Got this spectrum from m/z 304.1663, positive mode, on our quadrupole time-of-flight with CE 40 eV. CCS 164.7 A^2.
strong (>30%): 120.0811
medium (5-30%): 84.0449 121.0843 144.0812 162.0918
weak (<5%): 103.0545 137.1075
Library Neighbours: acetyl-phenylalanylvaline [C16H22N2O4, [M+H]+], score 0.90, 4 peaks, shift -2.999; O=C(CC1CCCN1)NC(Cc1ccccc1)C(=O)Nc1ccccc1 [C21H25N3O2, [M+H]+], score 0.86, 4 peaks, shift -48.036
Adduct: [M+H]+
Neutral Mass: 303.1583
Formula: C16H21N3O3
Fragments: 162.0918 C10H12NO+, 144.0812 C10H10N+, 137.1075 C8H13N2+, 120.0811 C8H10N+, 84.0449 C4H6NO+
Name: N-[2-(4-acetamidophenyl)ethyl]-2-(5-oxopyrrolidin-2-yl)acetamide
Smiles: CC(=O)Nc1ccc(CCNC(=O)CC2CCC(=O)N2)cc1
